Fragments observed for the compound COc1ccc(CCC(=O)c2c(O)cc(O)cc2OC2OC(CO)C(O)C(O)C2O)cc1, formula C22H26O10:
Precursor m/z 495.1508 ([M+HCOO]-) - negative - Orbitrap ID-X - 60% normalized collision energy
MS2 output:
181.0507: 100
166.0273: 21
193.0504: 15
93.0347: 11
83.0139: 7
152.0117: 5
165.0195: 3
287.0916: 2
